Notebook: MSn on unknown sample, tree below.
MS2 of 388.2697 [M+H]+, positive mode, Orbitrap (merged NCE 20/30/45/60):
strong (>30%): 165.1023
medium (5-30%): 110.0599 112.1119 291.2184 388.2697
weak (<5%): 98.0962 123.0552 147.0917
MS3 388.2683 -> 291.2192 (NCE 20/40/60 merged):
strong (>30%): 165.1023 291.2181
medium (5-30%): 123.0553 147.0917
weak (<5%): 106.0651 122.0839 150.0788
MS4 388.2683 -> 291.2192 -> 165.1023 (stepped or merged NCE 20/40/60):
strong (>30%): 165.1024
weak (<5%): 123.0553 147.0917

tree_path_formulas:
C21H34N5O2+ -(C5H7NO)-> C16H27N4O+ -(C7H14N2)-> C9H13N2O+
Question: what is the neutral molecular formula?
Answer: C21H33N5O2
Question: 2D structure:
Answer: C1CN(Cc2nc(C)c(C)o2)CCC1CNC(=O)c1cn(C)nc1C(C)(C)C
